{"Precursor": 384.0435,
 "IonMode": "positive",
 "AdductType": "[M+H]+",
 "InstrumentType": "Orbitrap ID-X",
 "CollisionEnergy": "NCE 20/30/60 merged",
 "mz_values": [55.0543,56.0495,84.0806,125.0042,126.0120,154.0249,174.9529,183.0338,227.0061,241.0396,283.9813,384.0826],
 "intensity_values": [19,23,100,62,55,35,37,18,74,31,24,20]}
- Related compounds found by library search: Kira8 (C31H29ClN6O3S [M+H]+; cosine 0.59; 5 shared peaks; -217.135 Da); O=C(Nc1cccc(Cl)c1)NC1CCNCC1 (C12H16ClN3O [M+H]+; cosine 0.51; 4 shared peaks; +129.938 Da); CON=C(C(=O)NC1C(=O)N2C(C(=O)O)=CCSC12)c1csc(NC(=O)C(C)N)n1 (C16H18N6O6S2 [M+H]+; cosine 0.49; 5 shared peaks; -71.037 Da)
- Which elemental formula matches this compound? C13H13N5O5S2
- Label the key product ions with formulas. 227.0061 C7H7N4OS2+; 126.0120 C4H4N3S+; 125.0042 C4H3N3S+
- Class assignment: Beta lactams
- Contained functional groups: carboxylic acid; amide; lactam; thioether; thiazole
- Output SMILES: CON=C(C(=O)NC1C(=O)N2C(C(=O)O)=CCSC12)c1csc(N)n1
- Known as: ceftizoxime
